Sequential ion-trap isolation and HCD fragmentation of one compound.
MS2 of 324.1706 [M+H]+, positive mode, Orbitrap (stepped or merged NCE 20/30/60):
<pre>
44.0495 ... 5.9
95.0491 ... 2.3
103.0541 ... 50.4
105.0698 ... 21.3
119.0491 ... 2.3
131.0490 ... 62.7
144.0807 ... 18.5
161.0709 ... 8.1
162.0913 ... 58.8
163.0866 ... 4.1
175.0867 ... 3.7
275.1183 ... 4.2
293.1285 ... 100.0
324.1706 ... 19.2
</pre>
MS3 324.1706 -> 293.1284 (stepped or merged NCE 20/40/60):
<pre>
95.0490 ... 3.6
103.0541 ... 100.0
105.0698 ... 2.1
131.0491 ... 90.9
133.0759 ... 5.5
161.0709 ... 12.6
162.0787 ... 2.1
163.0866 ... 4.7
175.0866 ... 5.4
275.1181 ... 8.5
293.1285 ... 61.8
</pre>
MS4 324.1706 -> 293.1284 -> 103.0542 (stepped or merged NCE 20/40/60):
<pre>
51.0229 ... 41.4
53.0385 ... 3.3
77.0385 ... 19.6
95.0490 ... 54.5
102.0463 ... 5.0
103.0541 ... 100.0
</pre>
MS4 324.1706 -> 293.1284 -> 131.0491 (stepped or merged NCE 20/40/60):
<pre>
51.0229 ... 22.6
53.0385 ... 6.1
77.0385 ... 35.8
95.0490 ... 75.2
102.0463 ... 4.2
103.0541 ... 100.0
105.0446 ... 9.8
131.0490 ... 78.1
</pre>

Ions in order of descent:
C19H22N3O2+ -(CH5N)-> C18H17N2O2+ -(C10H10N2O2)-> C8H7+
C19H22N3O2+ -(CH5N)-> C18H17N2O2+ -(C9H10N2O)-> C9H7O+
Formula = C19H21N3O2
Smiles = CNCCc1ccccc1C(=O)Nc1ccc2c(c1)CCC(=O)N2
